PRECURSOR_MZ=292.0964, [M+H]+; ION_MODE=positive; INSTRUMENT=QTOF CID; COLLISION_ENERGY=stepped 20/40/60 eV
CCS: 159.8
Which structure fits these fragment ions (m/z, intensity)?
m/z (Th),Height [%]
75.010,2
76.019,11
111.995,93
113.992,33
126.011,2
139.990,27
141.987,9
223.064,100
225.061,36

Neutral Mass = 291.0887
Precursor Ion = C13H15ClN5O+
Fragments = 223.064 C11H12ClN2O+, 139.990 C6H3ClNO+, 111.995 C5H3ClN+, 76.019 C5H2N+
Formula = C13H14ClN5O
Rdbe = 9
Groups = amide, pyridine, pyrrolidine, aryl chloride
Smiles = O=C(c1ccc(Cl)cn1)N1CCCC1Cn1ccnn1
